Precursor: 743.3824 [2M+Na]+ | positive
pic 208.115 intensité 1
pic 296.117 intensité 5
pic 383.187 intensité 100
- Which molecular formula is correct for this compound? C19H25FN4O2
- Give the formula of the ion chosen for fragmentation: C38H50F2N8NaO4+
- Which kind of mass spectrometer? Bruker timsTOF Pro 2
- Collision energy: 40 eV
- CCS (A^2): 281.1
